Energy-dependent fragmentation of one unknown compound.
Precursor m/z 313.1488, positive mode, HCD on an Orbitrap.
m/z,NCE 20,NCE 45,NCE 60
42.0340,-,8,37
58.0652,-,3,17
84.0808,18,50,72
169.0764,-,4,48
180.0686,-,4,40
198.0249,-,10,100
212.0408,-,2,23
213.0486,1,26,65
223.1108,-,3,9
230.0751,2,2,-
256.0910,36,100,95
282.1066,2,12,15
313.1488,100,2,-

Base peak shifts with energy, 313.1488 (C17H21N4S+) first, then 198.0249 (C11H6N2S+) at the top of the ramp.
{"adduct": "[M+H]+", "formula": "C17H20N4S", "class": "Benzodiazepines", "smiles": "Cc1cc2c(s1)Nc1ccccc1N=C2N1CCN(C)CC1", "name": "olanzapine"}
